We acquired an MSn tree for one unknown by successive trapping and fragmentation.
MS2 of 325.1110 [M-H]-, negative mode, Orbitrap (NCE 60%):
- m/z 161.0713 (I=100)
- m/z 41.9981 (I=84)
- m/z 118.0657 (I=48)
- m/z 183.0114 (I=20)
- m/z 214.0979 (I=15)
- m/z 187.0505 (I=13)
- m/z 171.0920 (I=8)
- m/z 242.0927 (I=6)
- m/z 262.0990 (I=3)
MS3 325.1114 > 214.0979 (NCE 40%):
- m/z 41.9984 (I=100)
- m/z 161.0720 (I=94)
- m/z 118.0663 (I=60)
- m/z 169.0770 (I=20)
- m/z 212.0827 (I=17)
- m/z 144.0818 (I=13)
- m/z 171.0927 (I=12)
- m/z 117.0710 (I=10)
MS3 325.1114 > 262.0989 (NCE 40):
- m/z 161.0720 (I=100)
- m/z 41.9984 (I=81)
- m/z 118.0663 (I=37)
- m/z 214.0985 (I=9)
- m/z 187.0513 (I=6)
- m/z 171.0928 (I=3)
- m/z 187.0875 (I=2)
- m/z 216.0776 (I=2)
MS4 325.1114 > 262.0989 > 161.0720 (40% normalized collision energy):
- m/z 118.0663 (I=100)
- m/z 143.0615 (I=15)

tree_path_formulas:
C14H15F2N4O3- -(C2H3F2NO2)-> C12H12N3O-
C14H15F2N4O3- -(CH2FNO)-> C13H13FN3O2- -(C4H4FNO)-> C9H9N2O-
1. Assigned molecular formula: C14H16F2N4O3
2. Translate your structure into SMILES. NC(CC(F)F)C(=O)Nc1ccc(C2CC(=O)NC(=O)N2)cc1
